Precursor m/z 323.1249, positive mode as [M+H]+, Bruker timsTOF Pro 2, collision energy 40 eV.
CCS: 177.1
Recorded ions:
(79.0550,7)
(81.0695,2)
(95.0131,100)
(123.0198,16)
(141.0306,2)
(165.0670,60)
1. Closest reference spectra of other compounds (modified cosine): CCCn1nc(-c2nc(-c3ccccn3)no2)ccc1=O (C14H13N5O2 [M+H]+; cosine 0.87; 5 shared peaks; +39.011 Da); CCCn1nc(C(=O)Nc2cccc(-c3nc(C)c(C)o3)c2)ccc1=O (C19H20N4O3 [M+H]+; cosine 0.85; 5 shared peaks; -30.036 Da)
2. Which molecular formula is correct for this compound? C16H14N6O2
3. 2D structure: CCCn1nc(-c2nc(-c3n[nH]c4ccccc34)no2)ccc1=O
